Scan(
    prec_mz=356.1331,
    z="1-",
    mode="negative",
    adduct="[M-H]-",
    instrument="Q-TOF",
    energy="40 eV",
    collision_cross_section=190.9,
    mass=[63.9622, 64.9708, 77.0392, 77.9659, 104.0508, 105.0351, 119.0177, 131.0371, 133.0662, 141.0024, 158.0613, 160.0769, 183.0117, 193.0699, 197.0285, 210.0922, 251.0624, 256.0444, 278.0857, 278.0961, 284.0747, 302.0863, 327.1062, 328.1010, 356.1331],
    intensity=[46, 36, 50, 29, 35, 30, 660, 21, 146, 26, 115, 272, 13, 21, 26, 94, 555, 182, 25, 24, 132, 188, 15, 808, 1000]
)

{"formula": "C20H23NO3S", "smiles": "CC1(S(=O)(=O)NC(c2ccccc2)c2ccc3c(c2)CCCO3)CC1"}
